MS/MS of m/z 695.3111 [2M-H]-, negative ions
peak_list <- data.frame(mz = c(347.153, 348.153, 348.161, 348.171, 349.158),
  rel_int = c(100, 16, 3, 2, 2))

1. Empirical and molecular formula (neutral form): C20H20N4O2
2. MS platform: Bruker timsTOF Pro 2
3. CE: 20 eV
4. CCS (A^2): 246.7
